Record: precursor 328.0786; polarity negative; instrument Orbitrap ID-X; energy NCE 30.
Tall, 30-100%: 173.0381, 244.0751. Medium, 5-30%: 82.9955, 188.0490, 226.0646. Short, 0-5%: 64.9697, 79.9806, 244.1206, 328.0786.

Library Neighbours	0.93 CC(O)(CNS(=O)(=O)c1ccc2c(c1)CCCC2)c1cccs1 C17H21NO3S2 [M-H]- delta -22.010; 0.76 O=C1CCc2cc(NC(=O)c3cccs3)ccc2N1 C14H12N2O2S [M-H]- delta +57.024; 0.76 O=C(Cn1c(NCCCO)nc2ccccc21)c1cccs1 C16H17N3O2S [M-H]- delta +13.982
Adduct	[M-H]-
Formula	C13H19N3O3S2
Precursor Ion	C13H18N3O3S2-
Fragments	244.0751 C9H14N3O3S-; 226.0646 C9H12N3O2S-; 188.0490 C6H10N3O2S-; 173.0381 C6H9N2O2S-; 82.9955 C4H3S-
Groups	alcohol, sulfonamide, thiophene, pyrazole
Smiles	Cc1nn(C)c(C)c1S(=O)(=O)NCC(C)(O)c1cccs1
